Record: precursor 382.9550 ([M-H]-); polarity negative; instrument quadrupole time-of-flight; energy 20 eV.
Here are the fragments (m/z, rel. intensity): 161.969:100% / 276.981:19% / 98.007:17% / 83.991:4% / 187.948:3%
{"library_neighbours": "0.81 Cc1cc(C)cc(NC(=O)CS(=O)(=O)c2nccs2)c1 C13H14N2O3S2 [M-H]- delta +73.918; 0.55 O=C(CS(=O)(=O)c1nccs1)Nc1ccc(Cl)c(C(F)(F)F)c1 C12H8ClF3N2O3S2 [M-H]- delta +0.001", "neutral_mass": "383.9617", "formula": "C12H8ClF3N2O3S2", "smiles": "O=C(CS(=O)(=O)c1nccs1)Nc1c(Cl)cccc1C(F)(F)F", "name": "N-[2-chloro-6-(trifluoromethyl)phenyl]-2-(1,3-thiazole-2-sulfonyl)acetamide"}
